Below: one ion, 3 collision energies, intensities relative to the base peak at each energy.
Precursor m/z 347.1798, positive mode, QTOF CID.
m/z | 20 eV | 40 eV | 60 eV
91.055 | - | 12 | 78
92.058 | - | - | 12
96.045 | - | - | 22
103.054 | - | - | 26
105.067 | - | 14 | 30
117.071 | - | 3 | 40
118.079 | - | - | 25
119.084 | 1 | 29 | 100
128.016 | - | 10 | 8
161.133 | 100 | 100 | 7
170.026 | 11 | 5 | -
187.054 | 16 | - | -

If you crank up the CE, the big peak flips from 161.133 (C12H17+) to 119.084 (C9H11+).
What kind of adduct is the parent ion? [M+H]+
Determine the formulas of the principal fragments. 170.026 C7H8NO2S+; 161.133 C12H17+; 128.016 C5H6NOS+; 119.084 C9H11+; 118.079 C9H10+; 117.071 C9H9+; 103.054 C8H7+; 96.045 C5H6NO+
State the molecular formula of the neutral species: C19H26N2O2S
Connectivity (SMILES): S(CC(=O)NC(C)c1ccc(CC(C)C)cc1)Cc1cc(C)no1
Can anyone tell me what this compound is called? 2-{[(3-methyl-1,2-oxazol-5-yl)methyl]sulfanyl}-N-{1-[4-(2-methylpropyl)phenyl]ethyl}acetamide
